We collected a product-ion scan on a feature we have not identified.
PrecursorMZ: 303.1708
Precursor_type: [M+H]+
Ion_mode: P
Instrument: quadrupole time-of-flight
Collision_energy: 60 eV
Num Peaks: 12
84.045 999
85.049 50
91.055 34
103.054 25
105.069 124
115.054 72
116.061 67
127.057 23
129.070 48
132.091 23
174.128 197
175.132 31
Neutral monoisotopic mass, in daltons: 302.1630
What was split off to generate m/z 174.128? C5H7NO3
Which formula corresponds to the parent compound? C17H22N2O3
What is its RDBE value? 8
Contained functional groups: amide, lactam, alcohol, benzene ring, piperidine
Write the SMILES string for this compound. N1C(=O)CCC1C(=O)N1CCC(c2ccccc2CO)CC1
